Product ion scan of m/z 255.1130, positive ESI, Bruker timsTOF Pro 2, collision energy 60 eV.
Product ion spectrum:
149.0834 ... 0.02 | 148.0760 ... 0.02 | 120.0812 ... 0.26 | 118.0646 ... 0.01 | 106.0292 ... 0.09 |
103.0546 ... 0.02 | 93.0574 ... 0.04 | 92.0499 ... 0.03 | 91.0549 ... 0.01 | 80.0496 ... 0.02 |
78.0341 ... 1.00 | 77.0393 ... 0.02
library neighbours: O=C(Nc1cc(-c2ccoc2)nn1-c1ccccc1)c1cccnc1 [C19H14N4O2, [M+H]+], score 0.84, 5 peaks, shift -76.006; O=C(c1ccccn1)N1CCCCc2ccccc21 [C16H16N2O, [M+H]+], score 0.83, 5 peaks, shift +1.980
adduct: [M+H-CH3OH]+
formula: C16H18N2O3
precursor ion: C15H15N2O2+
name: 3-{2-[5-(methoxymethyl)furan-2-yl]pyrrolidine-1-carbonyl}pyridine
smiles: COCc1ccc(C2CCCN2C(=O)c2cccnc2)o1
